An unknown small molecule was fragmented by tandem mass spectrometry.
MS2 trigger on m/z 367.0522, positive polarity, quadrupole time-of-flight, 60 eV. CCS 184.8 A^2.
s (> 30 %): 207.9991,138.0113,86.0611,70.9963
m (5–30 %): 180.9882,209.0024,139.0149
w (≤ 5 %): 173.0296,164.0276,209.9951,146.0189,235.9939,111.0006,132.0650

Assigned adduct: [M+H]+. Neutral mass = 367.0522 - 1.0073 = 366.0449 Da.
My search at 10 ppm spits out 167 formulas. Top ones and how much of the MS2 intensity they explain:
C10H10F3N6O4P -1.1 ppm, 100%
C14H14N4O4S2 -2.0 ppm, 100%
C16H15ClN2O4S +2.2 ppm, 100%
Explained-intensity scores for C16H15ClN2O4S and C14H14N4O4S2 are indistinguishable; the molecular formula is C16H15ClN2O4S (+2.2 ppm, RDBE 10).
The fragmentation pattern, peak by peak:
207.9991 C10H7ClNS+, loss of C6H9NO4
173.0296 C10H7NS+, loss of C6H9ClNO4
86.0611 C4H8NO+, loss of C12H8ClNO3S
These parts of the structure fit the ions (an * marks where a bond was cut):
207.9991 *Cc1csc(-c2ccc(Cl)cc2)n1
173.0296 *Cc1csc(-c2ccc(*)cc2)n1
86.0611 *C1COCCN1*
Result: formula C16H15ClN2O4S, SMILES O=C(O)C1COCCN1C(=O)Cc1csc(-c2ccc(Cl)cc2)n1
